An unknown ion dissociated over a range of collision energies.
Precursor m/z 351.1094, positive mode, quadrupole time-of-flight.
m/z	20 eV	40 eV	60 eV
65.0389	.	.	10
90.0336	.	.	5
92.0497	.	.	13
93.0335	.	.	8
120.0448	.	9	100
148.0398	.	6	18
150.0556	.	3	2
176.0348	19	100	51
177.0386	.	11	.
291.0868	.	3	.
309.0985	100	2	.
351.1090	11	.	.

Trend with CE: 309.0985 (C16H13N4O3+) dominant early, 120.0448 (C7H6NO+) dominant late.
Adduct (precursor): [M+H]+. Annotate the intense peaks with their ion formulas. 309.0985 C16H13N4O3+, 176.0348 C9H6NO3+, 148.0398 C8H6NO2+, 120.0448 C7H6NO+, 92.0497 C6H6N+. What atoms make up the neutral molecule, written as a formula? C18H14N4O4. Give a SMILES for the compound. Cc1nc(-c2cccc(NC(=O)c3cccc4c3oc(=O)n4C)c2)no1.
